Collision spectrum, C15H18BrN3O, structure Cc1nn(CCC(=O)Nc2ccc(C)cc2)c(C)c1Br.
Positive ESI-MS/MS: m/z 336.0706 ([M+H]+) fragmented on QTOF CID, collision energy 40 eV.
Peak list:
strong (>30%): 162.092 [C10H12NO+] 174.987 [C5H8BrN2+] 108.081 [C7H10N+] 120.081 [C8H10N+]
medium (5-30%): 144.081 [C10H10N+] 134.097 [C9H12N+] 93.057 [C6H7N+] 91.054 [C7H7+] 96.068 [C5H8N2+] 186.987 [C6H8BrN2+]
weak (<5%): 228.997 [C8H10BrN2O+] 117.070 106.065 [C7H8N+] 95.060 [C5H7N2+]
